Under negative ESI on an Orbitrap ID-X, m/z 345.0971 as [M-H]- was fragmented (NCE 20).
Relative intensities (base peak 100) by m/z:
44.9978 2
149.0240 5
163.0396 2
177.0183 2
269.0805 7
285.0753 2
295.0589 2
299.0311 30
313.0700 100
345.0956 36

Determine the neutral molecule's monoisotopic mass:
346.1053
What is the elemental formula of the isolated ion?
C18H17O7-
Major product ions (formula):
313.0700 C17H13O6-, 269.0805 C16H13O4-, 149.0240 C8H5O3-
Determine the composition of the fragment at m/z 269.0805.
C16H13O4-
Loss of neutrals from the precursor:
CH4O (methanol) to 313.0700
Composition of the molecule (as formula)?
C18H18O7
Note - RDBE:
10
Class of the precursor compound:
Organooxygen compounds / Ethers
What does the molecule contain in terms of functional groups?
lactone, phenol, methoxy, benzene ring
Inferred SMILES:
COCc1c(O)cc(C)cc1Oc1c(C)c2c(c(O)c1O)C(=O)OC2
